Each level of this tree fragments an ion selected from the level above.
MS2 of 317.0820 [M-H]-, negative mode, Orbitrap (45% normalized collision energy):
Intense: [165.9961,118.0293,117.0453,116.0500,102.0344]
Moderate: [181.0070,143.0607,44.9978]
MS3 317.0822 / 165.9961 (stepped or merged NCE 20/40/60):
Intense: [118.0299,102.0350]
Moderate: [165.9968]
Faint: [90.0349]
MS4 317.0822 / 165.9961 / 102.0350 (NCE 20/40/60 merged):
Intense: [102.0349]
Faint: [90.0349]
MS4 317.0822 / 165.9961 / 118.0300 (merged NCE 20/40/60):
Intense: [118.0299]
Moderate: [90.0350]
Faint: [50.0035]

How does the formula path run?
C13H13N6O2S-, minus C6H9N5 gives C7H4NO2S-, minus O2S gives C7H4N-
C13H13N6O2S-, minus C6H9N5 gives C7H4NO2S-, minus OS gives C7H4NO-
{"formula": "C13H14N6O2S", "smiles": "n1nnn2c1CCC(NS(=O)(=O)c1ccc(C#N)cc1)CC2", "name": "4-cyano-N-{5H,6H,7H,8H,9H-[1,2,3,4]tetrazolo[1,5-a]azepin-7-yl}benzene-1-sulfonamide"}
